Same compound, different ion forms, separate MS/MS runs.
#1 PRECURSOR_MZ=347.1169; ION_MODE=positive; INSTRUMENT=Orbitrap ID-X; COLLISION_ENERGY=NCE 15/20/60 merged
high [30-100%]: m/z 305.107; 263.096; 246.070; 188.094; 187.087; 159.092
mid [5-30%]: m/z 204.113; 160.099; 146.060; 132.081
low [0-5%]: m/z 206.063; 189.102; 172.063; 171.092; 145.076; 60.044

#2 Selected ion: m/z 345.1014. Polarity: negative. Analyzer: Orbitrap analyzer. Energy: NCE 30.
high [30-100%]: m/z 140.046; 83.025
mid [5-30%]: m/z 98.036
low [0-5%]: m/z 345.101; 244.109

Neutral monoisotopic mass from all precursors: 346.1096 from 347.1169 as [M+H]+, 346.1087 from 345.1014 as [M-H]-.
{"formula": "C16H18N4O3S", "fragments": "from the [M-H]- precursor, 140.046 C5H6N3O2-, 98.036 C3H4N3O-, 83.025 C3H3N2O-", "smiles": "CC(=O)NC1=NN(C(C)=O)C2(S1)C(=O)N(C)c1c(C)cc(C)cc12"}
